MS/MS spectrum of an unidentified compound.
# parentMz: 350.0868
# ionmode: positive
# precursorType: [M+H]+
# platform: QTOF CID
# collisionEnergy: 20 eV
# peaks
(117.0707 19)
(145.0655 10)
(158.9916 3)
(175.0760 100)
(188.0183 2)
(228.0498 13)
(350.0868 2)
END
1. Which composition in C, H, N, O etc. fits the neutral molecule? C17H16FNO4S
2. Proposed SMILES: O=S(=O)(c1ccc(F)cc1)N1CCCC1c1ccc2c(c1)OCO2
3. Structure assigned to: 2-(1,3-dioxaindan-5-yl)-1-(4-fluorobenzenesulfonyl)pyrrolidine
